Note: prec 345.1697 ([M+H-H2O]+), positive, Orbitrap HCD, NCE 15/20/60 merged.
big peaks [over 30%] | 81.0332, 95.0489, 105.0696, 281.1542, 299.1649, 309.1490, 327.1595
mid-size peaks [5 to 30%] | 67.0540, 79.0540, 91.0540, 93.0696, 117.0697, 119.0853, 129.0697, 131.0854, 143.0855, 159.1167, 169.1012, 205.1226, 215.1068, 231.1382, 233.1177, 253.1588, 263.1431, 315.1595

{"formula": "C20H26O6", "groups": "lactone; alcohol; furan", "smiles": "CC1CC(O)C2(CO)C(CO)=CCCC2C12CC(c1ccoc1)OC2=O", "main_family": "Lamiaceae"}
